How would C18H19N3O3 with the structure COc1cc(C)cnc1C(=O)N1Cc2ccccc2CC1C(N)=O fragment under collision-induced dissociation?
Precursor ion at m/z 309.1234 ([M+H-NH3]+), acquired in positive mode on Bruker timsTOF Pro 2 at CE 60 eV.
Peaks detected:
moz: [65.0397, 83.0727, 84.0805, 92.0502]
i: [384, 123, 172, 999]
